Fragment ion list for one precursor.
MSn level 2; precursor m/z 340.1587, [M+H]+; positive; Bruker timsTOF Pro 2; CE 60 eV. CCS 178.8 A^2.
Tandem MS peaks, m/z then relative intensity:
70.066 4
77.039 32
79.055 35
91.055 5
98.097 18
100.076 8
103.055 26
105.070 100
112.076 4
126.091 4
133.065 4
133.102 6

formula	C17H25NO4S
groups	amide, benzene ring, morpholine
smiles	Cc1ccc(S(=O)(=O)C(C)C(=O)N2CC(C)OC(C)C2)cc1C
name	2-(3,4-dimethylbenzenesulfonyl)-1-(2,6-dimethylmorpholin-4-yl)propan-1-one
